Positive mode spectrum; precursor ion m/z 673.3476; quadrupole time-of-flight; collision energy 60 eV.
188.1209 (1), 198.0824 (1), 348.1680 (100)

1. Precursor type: [2M+Na]+
2. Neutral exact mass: 325.1790
3. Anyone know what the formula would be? C19H23N3O2
4. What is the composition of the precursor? C38H46N6NaO4+
5. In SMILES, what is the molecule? Cc1cnn(CC2CCCN2C(=O)Cc2ccc3c(c2)CCO3)c1
